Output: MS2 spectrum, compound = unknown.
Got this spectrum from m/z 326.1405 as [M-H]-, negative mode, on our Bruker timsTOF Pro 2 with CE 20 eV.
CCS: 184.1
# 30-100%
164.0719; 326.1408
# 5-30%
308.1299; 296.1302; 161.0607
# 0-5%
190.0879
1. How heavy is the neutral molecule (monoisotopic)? 327.1471
2. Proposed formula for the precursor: C19H20NO4-
3. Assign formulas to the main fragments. 308.1299 C19H18NO3-, 296.1302 C18H18NO3-, 164.0719 C9H10NO2-
4. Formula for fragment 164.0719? C9H10NO2-
5. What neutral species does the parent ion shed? H2O (water) to 308.1299; CH2O (formaldehyde) to 296.1302
6. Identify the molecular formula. C19H21NO4
7. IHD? 10
8. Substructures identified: amide, alcohol, methoxy, benzene ring
9. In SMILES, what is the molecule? COc1cc(C(=O)NC2(CO)COc3ccccc3C2)ccc1C
10. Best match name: N-[3-(hydroxymethyl)-3,4-dihydro-2H-1-benzopyran-3-yl]-3-methoxy-4-methylbenzamide
